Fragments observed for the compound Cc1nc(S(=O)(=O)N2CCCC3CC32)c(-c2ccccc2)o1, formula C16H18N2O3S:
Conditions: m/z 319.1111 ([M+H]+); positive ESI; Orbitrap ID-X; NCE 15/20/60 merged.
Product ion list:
82.0648 91 C5H8N+
89.0383 4
95.0488 4
96.0804 21 C6H10N+
97.0882 100 C6H11N+
105.0332 11
162.9736 6
180.9841 7
255.1492 33
319.1113 3 C16H19N2O3S+
